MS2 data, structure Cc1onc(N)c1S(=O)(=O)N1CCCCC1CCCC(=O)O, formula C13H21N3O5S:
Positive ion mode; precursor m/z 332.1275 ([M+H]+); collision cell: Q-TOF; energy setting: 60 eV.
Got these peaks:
mz = 66.035,67.042,67.055,77.039,79.055,81.071,84.081,91.055,93.070,95.086,96.081,98.048,110.097,124.113,154.123,161.002
Intensity = 20,30,13,16,13,11,21,33,13,18,28,18,18,14,100,33
assignment = C4H4N+,C4H5N+,C5H7+,C6H5+,C6H7+,C6H9+,C5H10N+,C7H7+,C7H9+,C7H11+,C6H10N+,C4H6N2O+,C7H12N+,C8H14N+,C9H16NO+,C4H5N2O3S+
CCS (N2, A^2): 167.8
